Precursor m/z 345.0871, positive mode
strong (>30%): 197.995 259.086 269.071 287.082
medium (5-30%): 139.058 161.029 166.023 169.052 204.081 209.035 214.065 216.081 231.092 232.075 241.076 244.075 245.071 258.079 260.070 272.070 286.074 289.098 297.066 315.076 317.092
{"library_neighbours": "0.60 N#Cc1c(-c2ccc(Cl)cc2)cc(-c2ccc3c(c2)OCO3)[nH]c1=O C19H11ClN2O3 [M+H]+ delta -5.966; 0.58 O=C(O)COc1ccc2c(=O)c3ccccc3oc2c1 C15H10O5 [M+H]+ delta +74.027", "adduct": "[M+H]+", "formula": "C20H12N2O4", "smiles": "N#Cc1c(-c2ccc3c(c2)OCO3)c2c([nH]c1=O)-c1ccccc1OC2", "instrument": "Orbitrap ID-X", "collision_energy": "NCE 60%"}
